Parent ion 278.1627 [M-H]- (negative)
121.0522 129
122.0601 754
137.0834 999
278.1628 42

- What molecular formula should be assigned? C13H21N5O2
- Top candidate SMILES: COCC1(NC(=O)Nc2cnc(N(C)C)nc2)CCC1
- Instrument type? Bruker timsTOF Pro 2
- CE: stepped 20/40/60 eV
- Collision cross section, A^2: 183.9
